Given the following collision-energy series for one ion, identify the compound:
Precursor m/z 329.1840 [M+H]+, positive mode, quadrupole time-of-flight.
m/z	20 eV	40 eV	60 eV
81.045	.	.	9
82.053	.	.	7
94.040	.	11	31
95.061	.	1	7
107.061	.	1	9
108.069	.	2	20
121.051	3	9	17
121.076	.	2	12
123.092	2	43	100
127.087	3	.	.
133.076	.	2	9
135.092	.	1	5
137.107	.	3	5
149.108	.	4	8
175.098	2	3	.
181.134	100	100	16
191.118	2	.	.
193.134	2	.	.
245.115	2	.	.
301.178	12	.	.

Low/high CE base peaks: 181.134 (C10H17N2O+) / 123.092 (C7H11N2+).
{"fragments": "181.134 C10H17N2O+, 123.092 C7H11N2+, 121.076 C7H9N2+, 108.069 C6H8N2+", "formula": "C15H20N8O", "smiles": "COCCn1ccnc1C1N(c2nccn3nnnc23)CC1(C)C"}
